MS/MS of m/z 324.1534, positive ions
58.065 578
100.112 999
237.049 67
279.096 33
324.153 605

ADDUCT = [M+H]+
NEUTRAL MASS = 323.1456
FORMULA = C19H21N3S
FRAGMENTS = 279.096 C17H15N2S+; 237.049 C14H9N2S+; 100.112 C6H14N+; 58.065 C3H8N+
NEUTRAL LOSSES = C2H7N (dimethylamine or ethylamine) to 279.096
DIAGNOSTIC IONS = 58.065 = dimethyliminium
CLASS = Organoheterocyclic compounds > Benzothiazines > Phenothiazines
SMILES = c1ccc2c(c1)Sc1ccc(C#N)cc1N2CC(C)CN(C)C
NAME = Cyamemazine
INSTRUMENT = Orbitrap ID-X
COLLISION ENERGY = 20% (normalized)
